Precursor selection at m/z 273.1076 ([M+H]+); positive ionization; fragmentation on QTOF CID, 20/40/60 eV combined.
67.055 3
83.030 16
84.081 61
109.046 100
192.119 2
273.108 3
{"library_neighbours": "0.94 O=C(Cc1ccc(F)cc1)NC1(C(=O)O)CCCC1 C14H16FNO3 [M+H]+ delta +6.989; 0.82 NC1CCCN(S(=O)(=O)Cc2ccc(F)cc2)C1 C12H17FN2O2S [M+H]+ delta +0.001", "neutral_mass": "272.0995", "formula": "C12H17FN2O2S", "fragments": "109.046 C7H6F+; 84.081 C5H10N+", "smiles": "NCC(NS(=O)(=O)Cc1ccccc1F)C1CC1"}
